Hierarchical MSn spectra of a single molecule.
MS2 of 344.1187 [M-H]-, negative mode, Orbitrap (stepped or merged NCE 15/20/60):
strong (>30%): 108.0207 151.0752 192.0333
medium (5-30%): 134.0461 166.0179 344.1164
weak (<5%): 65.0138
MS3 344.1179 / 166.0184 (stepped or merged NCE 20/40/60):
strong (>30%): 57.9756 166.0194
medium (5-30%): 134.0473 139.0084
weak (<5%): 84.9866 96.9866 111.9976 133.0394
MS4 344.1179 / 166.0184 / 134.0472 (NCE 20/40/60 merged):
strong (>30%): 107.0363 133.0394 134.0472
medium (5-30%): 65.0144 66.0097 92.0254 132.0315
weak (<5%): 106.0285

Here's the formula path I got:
C16H18N5O2S-, minus C11H14O2 gives C5H4N5S-, minus S gives C5H4N5-
- Molecular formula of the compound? C16H19N5O2S
- Into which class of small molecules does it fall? Imidazopyrimidines / Purines and purine derivatives
- Annotated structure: CCCOc1ccc(OCCSc2nc3ncnc(N)c3[nH]2)cc1
